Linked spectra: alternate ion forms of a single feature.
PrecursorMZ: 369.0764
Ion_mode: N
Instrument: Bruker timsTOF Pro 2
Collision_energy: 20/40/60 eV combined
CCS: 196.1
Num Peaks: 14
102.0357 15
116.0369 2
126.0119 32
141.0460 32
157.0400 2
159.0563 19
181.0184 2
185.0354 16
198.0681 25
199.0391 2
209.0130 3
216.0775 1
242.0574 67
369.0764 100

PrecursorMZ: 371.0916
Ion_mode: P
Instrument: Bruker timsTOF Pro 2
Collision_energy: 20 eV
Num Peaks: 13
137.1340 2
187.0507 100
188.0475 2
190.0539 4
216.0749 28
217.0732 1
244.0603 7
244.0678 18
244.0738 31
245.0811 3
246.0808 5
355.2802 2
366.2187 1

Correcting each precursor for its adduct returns 370.0837 from 369.0764 as [M-H]-, 370.0843 from 371.0916 as [M+H]+.
Formula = C18H15ClN4O3
Fragments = from the [M-H]- precursor, 242.0574 C12H8N3O3-; 198.0681 C11H8N3O-; 159.0563 C9H7N2O-; 141.0460 C9H5N2-; 126.0119 C6H5ClN-
Smiles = C(=O)(NCC(=O)Nc1ccc(Cl)cc1)c1ccc(-c2nnc(C)o2)cc1
